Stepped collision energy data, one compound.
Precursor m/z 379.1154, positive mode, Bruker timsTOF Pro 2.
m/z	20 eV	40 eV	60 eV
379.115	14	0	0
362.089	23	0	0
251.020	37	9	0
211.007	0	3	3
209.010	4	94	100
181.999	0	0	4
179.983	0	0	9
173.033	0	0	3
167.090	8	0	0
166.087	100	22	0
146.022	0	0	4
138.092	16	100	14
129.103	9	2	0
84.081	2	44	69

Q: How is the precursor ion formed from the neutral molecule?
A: [M+H]+
Q: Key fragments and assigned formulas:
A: 362.089 C15H16ClF3N3O2+; 251.020 C9H7ClF3N2O+; 166.087 C9H12NO2+; 84.081 C5H10N+
Q: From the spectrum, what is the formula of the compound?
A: C15H18ClF3N4O2
Q: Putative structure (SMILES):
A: NC(=O)C1CCCCN1C(=O)CCNc1ncc(C(F)(F)F)cc1Cl
